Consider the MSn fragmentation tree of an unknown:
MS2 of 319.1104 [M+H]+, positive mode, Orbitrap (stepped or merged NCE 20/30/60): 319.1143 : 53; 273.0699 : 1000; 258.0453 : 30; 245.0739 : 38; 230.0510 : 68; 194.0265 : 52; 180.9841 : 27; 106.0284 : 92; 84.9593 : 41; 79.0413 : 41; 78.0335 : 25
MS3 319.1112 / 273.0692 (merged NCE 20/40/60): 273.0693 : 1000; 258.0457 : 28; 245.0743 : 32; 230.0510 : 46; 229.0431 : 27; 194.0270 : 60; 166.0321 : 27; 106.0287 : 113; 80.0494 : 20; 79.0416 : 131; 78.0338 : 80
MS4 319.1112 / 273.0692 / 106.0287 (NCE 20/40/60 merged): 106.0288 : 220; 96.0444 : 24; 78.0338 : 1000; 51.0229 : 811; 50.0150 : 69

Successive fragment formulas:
C16H19N2O3S+, minus C2H6O gives C14H13N2O2S+, minus C8H9NOS gives C6H4NO+
{"formula": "C16H18N2O3S", "name": "GNF-Pf-1575", "smiles": "CCOC(=O)c1c(NC(=O)c2cccnc2)sc(C)c1CC"}
